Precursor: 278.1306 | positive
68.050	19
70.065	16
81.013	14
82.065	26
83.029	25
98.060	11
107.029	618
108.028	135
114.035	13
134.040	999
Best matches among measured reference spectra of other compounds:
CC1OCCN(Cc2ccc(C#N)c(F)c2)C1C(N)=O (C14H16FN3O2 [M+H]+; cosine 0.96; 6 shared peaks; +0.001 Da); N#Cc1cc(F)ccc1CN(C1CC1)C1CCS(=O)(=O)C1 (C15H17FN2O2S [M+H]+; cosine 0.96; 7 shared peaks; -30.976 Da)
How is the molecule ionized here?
[M+H]+
Candidate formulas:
C6H18ClF2N7O (+1.4 ppm), C14H16FN3O2 (+2.4 ppm), C13H21ClFNO2 (-4.2 ppm), C9H16F5N3O (+7.1 ppm), C7H13F2N9O (+8.0 ppm); 18 CHNOPSFCl formulas within 10 ppm
Top-ranked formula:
C14H16FN3O2
What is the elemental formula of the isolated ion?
C14H17FN3O2+
Annotate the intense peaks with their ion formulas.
134.040 C8H5FN+, 107.029 C7H4F+
Index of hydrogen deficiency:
8
Predicted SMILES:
N#Cc1ccc(F)c(CN2CCCC(O)(C(N)=O)C2)c1
Any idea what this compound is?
1-[(5-cyano-2-fluorophenyl)methyl]-3-hydroxypiperidine-3-carboxamide
Instrument:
Bruker timsTOF Pro 2
Energy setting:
60 eV
CCS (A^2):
164.0
